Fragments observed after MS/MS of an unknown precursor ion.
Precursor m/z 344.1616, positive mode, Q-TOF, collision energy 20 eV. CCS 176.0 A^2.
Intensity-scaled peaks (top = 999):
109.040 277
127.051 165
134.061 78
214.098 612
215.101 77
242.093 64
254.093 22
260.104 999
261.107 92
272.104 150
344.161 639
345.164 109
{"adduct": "[M+H]+", "fragments": "272.104 C14H14N3O3+; 260.104 C13H14N3O3+; 214.098 C12H12N3O+; 134.061 C8H8NO+; 109.040 C5H5N2O+", "formula": "C18H21N3O4", "groups": "carboxylic acid, amide, benzene ring, pyrazole", "smiles": "Cc1cc(C(=O)Nc2cccc(CC(=O)O)c2)n(C2CCOCC2)n1"}
